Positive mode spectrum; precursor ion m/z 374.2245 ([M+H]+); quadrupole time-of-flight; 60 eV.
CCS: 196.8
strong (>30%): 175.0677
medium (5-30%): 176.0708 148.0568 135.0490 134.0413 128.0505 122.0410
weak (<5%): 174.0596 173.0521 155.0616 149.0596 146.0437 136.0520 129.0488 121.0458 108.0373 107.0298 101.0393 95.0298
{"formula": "C21H28FN3O2", "groups": "tertiary amine; benzene ring; piperidine; pyrazole; aryl fluoride", "name": "1-{[1-(2-fluorophenyl)-1H-pyrazol-3-yl]methyl}-4-[(oxan-2-yl)methoxy]piperidine", "smiles": "Fc1ccccc1-n1ccc(CN2CCC(OCC3CCCCO3)CC2)n1"}
